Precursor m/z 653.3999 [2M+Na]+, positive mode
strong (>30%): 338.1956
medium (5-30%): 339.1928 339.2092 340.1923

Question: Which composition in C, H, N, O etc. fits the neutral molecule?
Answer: C17H25N5O
Question: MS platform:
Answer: Bruker timsTOF Pro 2
Question: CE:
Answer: 20 eV
Question: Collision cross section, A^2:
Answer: 250.8
